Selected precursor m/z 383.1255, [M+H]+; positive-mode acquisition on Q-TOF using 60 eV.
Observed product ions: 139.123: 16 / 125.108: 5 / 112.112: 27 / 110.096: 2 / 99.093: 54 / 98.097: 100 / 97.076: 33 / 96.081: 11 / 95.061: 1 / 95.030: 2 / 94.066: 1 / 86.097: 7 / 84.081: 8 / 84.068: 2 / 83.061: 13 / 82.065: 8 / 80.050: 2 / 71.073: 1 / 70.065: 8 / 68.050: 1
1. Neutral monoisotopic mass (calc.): 382.1174
2. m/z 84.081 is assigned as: C5H10N+
3. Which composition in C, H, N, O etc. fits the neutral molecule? C15H21F3N2O4S
4. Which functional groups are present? alcohol; tertiary amine; sulfonamide; benzene ring; piperazine; trifluoromethyl
5. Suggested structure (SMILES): CC(C)(O)CN1CCN(S(=O)(=O)c2ccccc2OC(F)(F)F)CC1
